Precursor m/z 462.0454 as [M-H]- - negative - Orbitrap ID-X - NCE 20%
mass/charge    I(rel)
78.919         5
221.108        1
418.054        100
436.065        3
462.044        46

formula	C23H18BrN3O3
fragments	418.054 C22H17BrN3O-, 78.919 Br-
neutral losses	CO2 (carbon dioxide) to 418.054
diagnostic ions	78.919 = bromide
smiles	Cc1cc(C=C(C#N)C(=O)Nc2cccc(Br)c2)c(C)n1-c1ccc(C(=O)O)cc1
